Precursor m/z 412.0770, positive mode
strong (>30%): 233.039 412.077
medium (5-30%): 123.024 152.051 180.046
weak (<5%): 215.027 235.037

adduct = [M+H]+
candidate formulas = C21H10FN7S (-1.3 ppm), C20H14FN3O4S (+2.0 ppm), C14H22ClF4NO2S2 (-4.7 ppm), C13H23ClN5O2PS2 (-5.4 ppm), C13H21Cl2F2NO7 (+8.3 ppm); 225 CHNOPSFCl formulas within 10 ppm
formula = C20H14FN3O4S
fragments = 180.046 C9H7FNO2+, 152.051 C8H7FNO+, 123.024 C7H4FO+
smiles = O=C(CNC(=O)c1ccccc1F)OCc1cc(=O)n2c(n1)sc1ccccc12
instrument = Bruker timsTOF Pro 2
collision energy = 20 eV
ccs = 188.6
